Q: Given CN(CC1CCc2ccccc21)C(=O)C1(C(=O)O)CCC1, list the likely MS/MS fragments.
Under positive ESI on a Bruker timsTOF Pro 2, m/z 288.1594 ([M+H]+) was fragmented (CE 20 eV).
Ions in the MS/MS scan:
91.055 3 C7H7+
99.045 3 C5H7O2+
112.076 6 C6H10NO+
117.071 5 C9H9+
129.071 9 C10H9+
131.086 100 C10H11+
140.071 13 C7H10NO2+
142.087 6 C7H12NO2+
154.087 5 C8H12NO2+
158.082 6 C7H12NO3+
188.108 7 C12H14NO+
195.118 3
242.155 3 C16H20NO+
270.150 30 C17H20NO2+
288.160 8 C17H22NO3+
